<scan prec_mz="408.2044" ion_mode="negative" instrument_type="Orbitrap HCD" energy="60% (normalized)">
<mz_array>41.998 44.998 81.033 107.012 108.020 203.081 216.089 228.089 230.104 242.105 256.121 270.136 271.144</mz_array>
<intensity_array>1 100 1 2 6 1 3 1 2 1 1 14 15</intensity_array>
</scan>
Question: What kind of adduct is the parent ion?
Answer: [M+HCOO]-
Question: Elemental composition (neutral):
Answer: C21H25N5O
Question: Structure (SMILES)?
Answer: c1c(NC(=O)c2cn(C)nc2C2CCCCC2)cnn1Cc1ccccc1
